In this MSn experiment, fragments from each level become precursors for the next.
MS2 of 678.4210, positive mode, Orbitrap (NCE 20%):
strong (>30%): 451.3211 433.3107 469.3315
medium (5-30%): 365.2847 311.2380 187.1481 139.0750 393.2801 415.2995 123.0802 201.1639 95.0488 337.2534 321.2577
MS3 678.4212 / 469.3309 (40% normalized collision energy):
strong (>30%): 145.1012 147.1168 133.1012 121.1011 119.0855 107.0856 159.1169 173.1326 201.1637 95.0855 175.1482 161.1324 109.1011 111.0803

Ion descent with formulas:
C37H60NO10+, minus C7H15NO6 gives C30H45O4+
1. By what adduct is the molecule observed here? [M+NH4]+
2. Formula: C37H56O10
3. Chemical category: Lipids and lipid-like molecules > Steroids and steroid derivatives > Cycloartanols and derivatives
4. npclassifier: Terpenoids / Triterpenoids
5. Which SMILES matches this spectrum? CC(=O)OC1CC23CC24CCC(OC2OCC(O)C(O)C2O)C(C)(C)C4CCC3C2(C)CC3OC4(CC(C)C3C12C)OCC1(C)OC14
